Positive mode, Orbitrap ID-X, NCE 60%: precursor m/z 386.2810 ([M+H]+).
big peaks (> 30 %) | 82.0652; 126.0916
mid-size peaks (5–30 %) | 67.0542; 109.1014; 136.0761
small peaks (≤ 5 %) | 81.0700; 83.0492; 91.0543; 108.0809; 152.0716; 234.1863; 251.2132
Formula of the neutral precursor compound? C23H35N3O2. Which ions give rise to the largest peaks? 136.0761 C8H10NO+, 126.0916 C7H12NO+, 82.0652 C5H8N+. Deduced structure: Cc1[nH]c(C(=O)N2CCC(CC(=O)NCCC3=CCCCC3)CC2)c(C)c1C. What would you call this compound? N-[2-(CYCLOHEX-1-EN-1-YL)ETHYL]-2-[1-(3,4,5-TRIMETHYL-1H-PYRROLE-2-CARBONYL)PIPERIDIN-4-YL]ACETAMIDE.
